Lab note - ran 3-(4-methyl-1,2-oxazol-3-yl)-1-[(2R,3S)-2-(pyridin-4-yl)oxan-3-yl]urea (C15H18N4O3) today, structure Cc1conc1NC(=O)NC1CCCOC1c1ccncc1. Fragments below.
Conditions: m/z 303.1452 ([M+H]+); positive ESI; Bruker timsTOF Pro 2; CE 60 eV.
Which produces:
(79.042,25) C5H5N+
(80.050,60) C5H6N+
(106.065,239) C7H8N+
(134.060,1000) C8H8NO+
(162.092,35) C10H12NO+
